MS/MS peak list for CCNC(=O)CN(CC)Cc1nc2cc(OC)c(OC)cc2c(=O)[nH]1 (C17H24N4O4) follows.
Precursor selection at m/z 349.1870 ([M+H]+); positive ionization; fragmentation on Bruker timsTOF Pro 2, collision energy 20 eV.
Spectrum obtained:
(349.187 | 100) "C17H25N4O4+";(276.135 | 82) "C14H18N3O3+";(143.119 | 18) "C7H15N2O+";(219.077 | 12) "C11H11N2O3+";(304.130 | 3) "C15H18N3O4+"
CCS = 184.9
